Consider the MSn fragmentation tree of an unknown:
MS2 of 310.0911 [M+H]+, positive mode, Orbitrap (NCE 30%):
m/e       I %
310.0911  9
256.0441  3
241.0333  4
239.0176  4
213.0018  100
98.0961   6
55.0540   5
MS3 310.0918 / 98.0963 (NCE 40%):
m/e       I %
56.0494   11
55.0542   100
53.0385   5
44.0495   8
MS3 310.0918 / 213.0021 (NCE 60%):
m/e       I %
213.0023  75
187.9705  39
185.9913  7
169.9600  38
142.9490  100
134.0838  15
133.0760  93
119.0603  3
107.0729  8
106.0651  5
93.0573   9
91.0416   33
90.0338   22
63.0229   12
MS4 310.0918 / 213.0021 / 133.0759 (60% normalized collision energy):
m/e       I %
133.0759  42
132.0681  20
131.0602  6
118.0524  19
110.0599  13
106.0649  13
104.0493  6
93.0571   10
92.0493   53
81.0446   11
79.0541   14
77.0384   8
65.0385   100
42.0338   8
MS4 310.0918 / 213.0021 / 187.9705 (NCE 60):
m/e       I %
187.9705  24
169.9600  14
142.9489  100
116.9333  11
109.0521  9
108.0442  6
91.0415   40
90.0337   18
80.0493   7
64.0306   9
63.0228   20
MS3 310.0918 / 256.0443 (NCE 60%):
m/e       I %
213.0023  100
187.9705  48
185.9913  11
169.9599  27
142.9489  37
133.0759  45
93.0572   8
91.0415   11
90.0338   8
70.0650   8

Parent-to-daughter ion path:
C14H21BrN3+, minus C8H9BrN2 gives C6H12N+
C14H21BrN3+, minus C6H11N gives C8H10BrN2+, minus BrH gives C8H9N2+
C14H21BrN3+, minus C4H6 gives C10H15BrN3+
formula: C14H20BrN3
smiles: Cc1nc(N2CCN(CC3CC3)CC2)ccc1Br
